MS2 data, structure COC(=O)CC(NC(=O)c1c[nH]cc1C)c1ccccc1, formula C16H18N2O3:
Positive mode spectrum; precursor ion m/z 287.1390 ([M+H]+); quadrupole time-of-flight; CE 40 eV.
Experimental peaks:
121.0652 <9> / 108.0449 <100> / 82.0658 <3> / 80.0502 <6>
